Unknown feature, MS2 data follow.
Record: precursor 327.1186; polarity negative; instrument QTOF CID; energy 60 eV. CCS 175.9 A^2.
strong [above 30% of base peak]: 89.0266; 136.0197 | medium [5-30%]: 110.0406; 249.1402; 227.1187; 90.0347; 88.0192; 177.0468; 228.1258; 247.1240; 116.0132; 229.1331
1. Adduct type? [M-H]-
2. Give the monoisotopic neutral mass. 328.1257
3. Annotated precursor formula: C15H20FN2O3S-
4. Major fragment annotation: 249.1402 C14H18FN2O-, 227.1187 C14H15N2O-, 110.0406 C6H5FN-
5. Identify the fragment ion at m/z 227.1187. C14H15N2O-
6. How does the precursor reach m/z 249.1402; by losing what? CH2O2S
7. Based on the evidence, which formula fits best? C15H21FN2O3S
8. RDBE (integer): 6
9. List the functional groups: amide; aniline nitrogen; sulfonamide; benzene ring; aryl fluoride
10. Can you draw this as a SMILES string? CC1CCCN(C(=O)c2ccc(F)c(NS(C)(=O)=O)c2)CC1
11. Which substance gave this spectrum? N-[2-fluoro-5-(4-methylazepane-1-carbonyl)phenyl]methanesulfonamide
